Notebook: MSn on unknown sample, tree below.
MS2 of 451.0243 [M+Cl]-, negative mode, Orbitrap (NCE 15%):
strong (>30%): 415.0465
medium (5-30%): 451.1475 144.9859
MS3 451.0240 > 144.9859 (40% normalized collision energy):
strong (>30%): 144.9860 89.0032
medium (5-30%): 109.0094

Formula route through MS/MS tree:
C18H13Cl2F4N2O3- -(C12H10ClF3N2O2)-> C6H3ClFO-
1. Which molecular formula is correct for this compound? C18H13ClF4N2O3
2. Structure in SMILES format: CC(O)(COc1ccc(Cl)c(F)c1)C(=O)Nc1ccc(C#N)c(C(F)(F)F)c1
3. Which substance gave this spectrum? S-23
